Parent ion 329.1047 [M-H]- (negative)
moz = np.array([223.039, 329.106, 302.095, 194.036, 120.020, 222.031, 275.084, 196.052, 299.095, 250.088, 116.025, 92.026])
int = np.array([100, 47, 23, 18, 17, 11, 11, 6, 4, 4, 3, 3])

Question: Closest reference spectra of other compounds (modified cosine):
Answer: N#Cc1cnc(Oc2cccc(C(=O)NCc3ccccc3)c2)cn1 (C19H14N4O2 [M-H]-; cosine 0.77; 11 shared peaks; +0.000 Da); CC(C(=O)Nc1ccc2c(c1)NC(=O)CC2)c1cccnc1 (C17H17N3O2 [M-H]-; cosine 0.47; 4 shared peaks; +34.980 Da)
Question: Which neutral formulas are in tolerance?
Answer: C19H14N4O2 (+0.9 ppm), C13H20Cl2N6 (-2.0 ppm), C18H19ClN2O2 (-4.6 ppm); 66 CHNOPSFCl formulas within 10 ppm
Question: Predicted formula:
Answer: C19H14N4O2
Question: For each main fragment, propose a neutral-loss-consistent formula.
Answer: 302.095 C18H12N3O2-, 223.039 C12H5N3O2-, 194.036 C11H4N3O-
Question: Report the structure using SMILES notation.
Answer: Cc1ccc(NC(=O)c2cccc(Oc3cnc(C#N)cn3)c2)cc1
Question: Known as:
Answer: 3-[(5-cyanopyrazin-2-yl)oxy]-N-(4-methylphenyl)benzamide
Question: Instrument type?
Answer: Bruker timsTOF Pro 2
Question: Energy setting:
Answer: 20 eV
Question: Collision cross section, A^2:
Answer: 187.6
